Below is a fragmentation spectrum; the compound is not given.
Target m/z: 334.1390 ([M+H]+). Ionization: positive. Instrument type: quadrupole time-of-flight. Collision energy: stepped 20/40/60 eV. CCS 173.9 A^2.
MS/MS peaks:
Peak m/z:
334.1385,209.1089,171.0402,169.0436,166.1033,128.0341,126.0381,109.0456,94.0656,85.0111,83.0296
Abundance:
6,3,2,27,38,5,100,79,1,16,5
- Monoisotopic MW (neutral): 333.1311
- Main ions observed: 209.1089 C11H14FN2O+, 169.0436 C7H9N2OS+, 166.1033 C10H13FN+, 109.0456 C7H6F+
- m/z 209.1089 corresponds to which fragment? C11H14FN2O+
- Top-ranked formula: C17H20FN3OS
- Identify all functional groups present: urea; benzene ring; thiazole; aryl fluoride
- Structure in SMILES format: Cc1nc(C(C)NC(=O)N(Cc2ccccc2F)C2CC2)cs1
